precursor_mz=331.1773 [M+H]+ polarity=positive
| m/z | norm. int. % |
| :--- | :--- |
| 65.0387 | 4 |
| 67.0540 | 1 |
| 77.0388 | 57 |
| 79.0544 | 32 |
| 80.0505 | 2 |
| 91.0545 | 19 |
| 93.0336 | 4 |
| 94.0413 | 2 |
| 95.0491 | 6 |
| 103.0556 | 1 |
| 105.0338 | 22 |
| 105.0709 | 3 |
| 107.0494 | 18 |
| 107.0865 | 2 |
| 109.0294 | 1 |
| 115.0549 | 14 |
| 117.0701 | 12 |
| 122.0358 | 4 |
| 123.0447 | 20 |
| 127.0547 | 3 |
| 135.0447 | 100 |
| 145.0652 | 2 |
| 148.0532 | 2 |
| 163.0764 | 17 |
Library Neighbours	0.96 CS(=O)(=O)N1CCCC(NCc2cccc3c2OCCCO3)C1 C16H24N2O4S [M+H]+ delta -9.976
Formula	C17H22N4O3
Fragments	135.0447 C8H7O2+, 79.0544 C6H7+, 77.0388 C6H5+
Rdbe	9
Smiles	COC1CN(Cc2cccc3c2OCCCO3)CC1c1c[nH]nn1
Instrument	Bruker timsTOF Pro 2
Collision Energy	60 eV
Ccs	176.2
